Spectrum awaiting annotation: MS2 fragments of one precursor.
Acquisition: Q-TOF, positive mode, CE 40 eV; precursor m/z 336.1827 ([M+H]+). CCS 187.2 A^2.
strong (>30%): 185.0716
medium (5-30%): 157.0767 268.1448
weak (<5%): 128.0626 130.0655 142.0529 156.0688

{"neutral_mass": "335.1746", "fragments": "268.1448 C16H18N3O+; 185.0716 C11H9N2O+; 157.0767 C10H9N2+; 130.0655 C9H8N+", "formula": "C19H21N5O", "rdbe": "12", "groups": "amide; benzene ring; pyrrolidine; pyrazole", "smiles": "C1CCN(C(=O)c2ccc(-n3cc(C)cn3)cc2)C1Cn1cccn1"}
